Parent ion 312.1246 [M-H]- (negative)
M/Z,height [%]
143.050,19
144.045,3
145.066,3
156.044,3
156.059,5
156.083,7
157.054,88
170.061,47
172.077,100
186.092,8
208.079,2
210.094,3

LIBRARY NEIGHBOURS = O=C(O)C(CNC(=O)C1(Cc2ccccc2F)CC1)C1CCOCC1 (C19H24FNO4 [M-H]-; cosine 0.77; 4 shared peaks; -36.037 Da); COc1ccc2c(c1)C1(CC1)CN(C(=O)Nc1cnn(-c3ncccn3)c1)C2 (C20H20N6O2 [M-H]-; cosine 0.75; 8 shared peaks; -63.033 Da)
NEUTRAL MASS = 313.1314
FORMULA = C18H19NO4
GROUPS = carboxylic acid, methoxy, tertiary amine, benzene ring, furan
SMILES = COc1ccc2c(c1)C1(CC1)CN(Cc1ccc(C(=O)O)o1)C2
INSTRUMENT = Bruker timsTOF Pro 2
COLLISION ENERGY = 60 eV
CCS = 175.6
